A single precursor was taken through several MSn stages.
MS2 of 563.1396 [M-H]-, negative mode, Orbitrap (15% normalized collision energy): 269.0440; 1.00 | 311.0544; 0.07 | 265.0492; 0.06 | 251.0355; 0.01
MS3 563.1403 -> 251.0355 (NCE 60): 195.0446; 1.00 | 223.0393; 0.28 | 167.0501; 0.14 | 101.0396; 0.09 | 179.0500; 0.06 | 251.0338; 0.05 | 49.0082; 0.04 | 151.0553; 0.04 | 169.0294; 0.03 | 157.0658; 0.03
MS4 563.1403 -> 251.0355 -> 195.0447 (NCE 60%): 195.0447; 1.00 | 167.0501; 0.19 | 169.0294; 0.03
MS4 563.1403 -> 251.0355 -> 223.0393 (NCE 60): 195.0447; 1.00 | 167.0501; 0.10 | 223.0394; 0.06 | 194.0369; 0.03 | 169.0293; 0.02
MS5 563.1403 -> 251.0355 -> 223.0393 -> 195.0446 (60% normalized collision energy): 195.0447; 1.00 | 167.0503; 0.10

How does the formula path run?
C26H27O14- -(C11H20O10)-> C15H7O4- -(C2O2)-> C13H7O2-
C26H27O14- -(C11H20O10)-> C15H7O4- -(CO)-> C14H7O3- -(CO)-> C13H7O2-
{"formula": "C26H28O14", "np_class": "Polyketides; Polycyclic aromatic polyketides; Anthraquinones and anthrones", "smiles": "O=C1c2ccccc2C(=O)c2c1cc(OC1OC(COC3OCC(O)C(O)C3O)C(O)C(O)C1O)c(CO)c2O", "name": "Lucidin-3-O-primveroside"}
